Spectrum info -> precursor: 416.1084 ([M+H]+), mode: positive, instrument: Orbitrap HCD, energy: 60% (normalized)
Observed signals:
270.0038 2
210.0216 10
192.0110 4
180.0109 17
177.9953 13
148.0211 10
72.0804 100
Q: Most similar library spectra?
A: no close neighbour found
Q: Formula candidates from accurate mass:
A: C19H17N3O8 (-1.1 ppm), C19H23ClFNO4S (-2.2 ppm), C17H17ClF3N5O2 (-2.8 ppm), C20H21N3O3S2 (-3.2 ppm); 104 CHNOPSFCl formulas within 5 ppm
Q: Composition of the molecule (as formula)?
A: C20H21N3O3S2
Q: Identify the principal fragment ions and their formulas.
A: 210.0216 C9H8NO3S+; 180.0109 C8H6NO2S+; 177.9953 C8H4NO2S+; 148.0211 C8H6NS+; 72.0804 C4H10N+
Q: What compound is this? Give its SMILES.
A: COC(=O)c1c(NC(=O)c2nc3ccccc3s2)sc2c1CCN(C(C)C)C2
